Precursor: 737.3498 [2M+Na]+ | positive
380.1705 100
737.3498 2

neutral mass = 357.1801
formula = C18H23N5O3
instrument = Bruker timsTOF Pro 2
collision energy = 20 eV
ccs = 274.9
